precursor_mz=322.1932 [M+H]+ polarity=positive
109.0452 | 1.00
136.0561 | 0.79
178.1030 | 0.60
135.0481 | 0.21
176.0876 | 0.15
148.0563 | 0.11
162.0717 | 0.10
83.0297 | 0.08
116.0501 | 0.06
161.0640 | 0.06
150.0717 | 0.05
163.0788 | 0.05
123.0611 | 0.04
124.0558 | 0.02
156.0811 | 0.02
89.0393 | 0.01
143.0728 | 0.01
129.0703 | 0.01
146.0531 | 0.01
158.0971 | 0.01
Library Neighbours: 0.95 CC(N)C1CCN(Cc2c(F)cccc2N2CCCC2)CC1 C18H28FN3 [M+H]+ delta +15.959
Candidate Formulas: C17H24FN3O2 (+2.1 ppm), C16H29ClFNO2 (-3.6 ppm), C12H25ClFN7 (+4.7 ppm), C15H23F4N3 (+9.7 ppm); 17 CHNOPSFCl formulas within 10 ppm
Formula: C17H24FN3O2
Fragments: 178.1030 C11H13FN+, 176.0876 C11H11FN+, 136.0561 C8H7FN+, 135.0481 C8H6FN+, 109.0452 C7H6F+
Diagnostic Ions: 109.0452 = fluorobenzyl
Smiles: COC1CC(C(N)=O)N(Cc2c(F)cccc2N2CCCC2)C1
Name: (2S,4S)-1-{[2-fluoro-6-(pyrrolidin-1-yl)phenyl]methyl}-4-methoxypyrrolidine-2-carboxamide
Instrument: Bruker timsTOF Pro 2
Collision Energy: 60 eV
Ccs: 167.3
